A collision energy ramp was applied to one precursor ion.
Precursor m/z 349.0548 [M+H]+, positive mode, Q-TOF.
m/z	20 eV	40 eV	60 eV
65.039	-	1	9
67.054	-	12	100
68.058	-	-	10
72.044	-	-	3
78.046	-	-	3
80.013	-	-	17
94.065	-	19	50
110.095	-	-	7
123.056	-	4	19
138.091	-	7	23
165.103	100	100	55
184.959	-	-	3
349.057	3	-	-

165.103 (C9H13N2O+) is most intense at low collision energy but is overtaken by 67.054 (C5H7+) at high collision energy.
Exercise: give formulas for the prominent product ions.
165.103 C9H13N2O+, 138.091 C8H12NO+, 123.056 C6H7N2O+, 94.065 C6H8N+, 80.013 C4H2NO+, 67.054 C5H7+
What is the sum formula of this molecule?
C16H17BrN2O2
Structure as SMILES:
N#CC1(C(=O)N2CCOc3ccc(Br)cc3C2)CCCC1
